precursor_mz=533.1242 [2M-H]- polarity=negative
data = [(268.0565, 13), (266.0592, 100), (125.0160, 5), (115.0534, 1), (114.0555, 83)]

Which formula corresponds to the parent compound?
C13H14ClNO3
Q: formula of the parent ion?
C26H27Cl2N2O6-
Q: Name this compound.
1-[2-(2-chlorophenyl)acetyl]pyrrolidine-3-carboxylic acid
Identify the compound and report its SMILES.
C1(C(=O)O)CCN(C(=O)Cc2ccccc2Cl)C1
Instrument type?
Bruker timsTOF Pro 2
CE:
stepped 20/40/60 eV
CCS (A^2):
219.5
